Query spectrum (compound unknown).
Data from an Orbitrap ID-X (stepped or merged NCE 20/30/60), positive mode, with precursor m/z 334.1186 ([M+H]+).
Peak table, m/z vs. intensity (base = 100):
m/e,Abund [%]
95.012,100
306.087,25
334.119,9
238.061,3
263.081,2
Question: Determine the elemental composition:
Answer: C19H15N3O3
Question: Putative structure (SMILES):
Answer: CCOc1nc(-c2ccccc2)ccc1-c1noc(-c2ccco2)n1
